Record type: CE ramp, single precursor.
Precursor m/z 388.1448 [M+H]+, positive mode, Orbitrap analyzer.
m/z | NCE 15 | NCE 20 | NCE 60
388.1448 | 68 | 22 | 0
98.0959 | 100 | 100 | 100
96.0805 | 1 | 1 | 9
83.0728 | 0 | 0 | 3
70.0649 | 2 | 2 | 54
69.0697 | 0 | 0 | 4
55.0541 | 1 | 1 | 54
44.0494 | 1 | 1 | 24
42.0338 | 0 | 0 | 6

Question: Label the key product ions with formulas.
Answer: 98.0959 C6H12N+, 70.0649 C4H8N+, 55.0541 C4H7+, 44.0494 C2H6N+
Question: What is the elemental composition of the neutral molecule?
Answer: C18H19ClFN7
Question: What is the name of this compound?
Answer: Falnidamol
Question: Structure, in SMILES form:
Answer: CN1CCC(Nc2ncc3ncnc(Nc4ccc(F)c(Cl)c4)c3n2)CC1
